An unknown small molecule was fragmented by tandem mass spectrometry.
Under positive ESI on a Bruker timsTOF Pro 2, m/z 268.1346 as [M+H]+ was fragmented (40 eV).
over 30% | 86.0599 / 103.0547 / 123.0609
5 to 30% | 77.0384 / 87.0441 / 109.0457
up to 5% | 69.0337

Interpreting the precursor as [M+H]+ gives M = 268.1346 - 1.0073, i.e. 267.1273 Da.
10 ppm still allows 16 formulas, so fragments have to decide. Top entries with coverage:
C14H18FNO3 +0.9 ppm, 100%
C17H17NO2 +5.2 ppm, 51%
C7H15F2N7O2 +6.7 ppm, 96%
C12H15F2N5 -8.3 ppm, 96%
C12H15F2N5 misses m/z 87.0441; C14H18FNO3 gets it as C4H7O2+.
Since C14H18FNO3 explains more fragment intensity than any rival, it was chosen (+0.9 ppm, RDBE 6).
Main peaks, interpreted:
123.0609 C8H8F+, loss of C6H11NO3
109.0457 C7H6F+, loss of C7H13NO3; fluorobenzyl
103.0547 C8H7+, loss of C6H12FNO3
87.0441 C4H7O2+, loss of C10H12FNO
86.0599 C4H8NO+, loss of C10H11FO2
77.0384 C6H5+, loss of C8H14FNO3; phenyl
69.0337 C4H5O+, loss of C10H14FNO2
Product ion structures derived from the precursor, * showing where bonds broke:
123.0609 *C(C)c1ccc(F)cc1
109.0457 *C(*)c1ccc(F)cc1
103.0547 *c1ccc(C(*)C)cc1
87.0441 *CCCC(=O)O
Best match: c1cc(C(C)CC(=O)NCCCC(=O)O)ccc1F [C14H18FNO3]
